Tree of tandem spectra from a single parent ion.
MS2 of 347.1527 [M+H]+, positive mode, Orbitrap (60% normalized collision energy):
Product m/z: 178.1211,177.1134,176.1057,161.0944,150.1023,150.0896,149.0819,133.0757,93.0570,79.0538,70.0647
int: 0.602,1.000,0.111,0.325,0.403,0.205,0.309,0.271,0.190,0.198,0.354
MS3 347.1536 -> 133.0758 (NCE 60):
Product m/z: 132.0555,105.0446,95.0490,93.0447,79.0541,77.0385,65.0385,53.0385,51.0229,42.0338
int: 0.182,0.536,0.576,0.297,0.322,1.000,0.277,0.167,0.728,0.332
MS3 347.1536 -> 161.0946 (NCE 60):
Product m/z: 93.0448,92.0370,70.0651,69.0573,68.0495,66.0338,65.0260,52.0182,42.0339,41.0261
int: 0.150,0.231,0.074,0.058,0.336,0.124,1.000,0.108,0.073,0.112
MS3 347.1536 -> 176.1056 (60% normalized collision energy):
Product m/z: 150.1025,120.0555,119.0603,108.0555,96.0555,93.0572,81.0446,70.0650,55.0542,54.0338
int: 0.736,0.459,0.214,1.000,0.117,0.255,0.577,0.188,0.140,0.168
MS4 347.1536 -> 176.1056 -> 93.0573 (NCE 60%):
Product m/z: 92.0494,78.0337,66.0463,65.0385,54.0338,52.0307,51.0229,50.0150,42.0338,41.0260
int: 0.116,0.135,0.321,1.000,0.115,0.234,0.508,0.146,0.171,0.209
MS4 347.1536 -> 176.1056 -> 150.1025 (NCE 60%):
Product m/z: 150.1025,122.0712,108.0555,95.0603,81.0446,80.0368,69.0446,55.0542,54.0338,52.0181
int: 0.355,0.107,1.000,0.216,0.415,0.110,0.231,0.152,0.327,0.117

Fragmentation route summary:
C17H23N4O2S+ -(C9H14N2O2S)-> C8H9N2+
C17H23N4O2S+ -(C8H12NO2S)-> C9H11N3+
C17H23N4O2S+ -(C8H11O2S)-> C9H12N4+ -(CN)-> C8H12N3+
- Proposed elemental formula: C17H22N4O2S
- Any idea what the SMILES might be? CCc1ccc(S(=O)(=O)NCc2nccc(N3CCCC3)n2)cc1
